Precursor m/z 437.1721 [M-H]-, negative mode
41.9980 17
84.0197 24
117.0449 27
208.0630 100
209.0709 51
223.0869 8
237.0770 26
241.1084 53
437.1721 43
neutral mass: 438.1804
formula: C25H22N6O2
smiles: COc1ccccc1-n1nnc(C(=O)NCCc2c[nH]c3ccccc23)c1-c1ccccn1
instrument: Orbitrap ID-X
collision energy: merged NCE 20/30/60
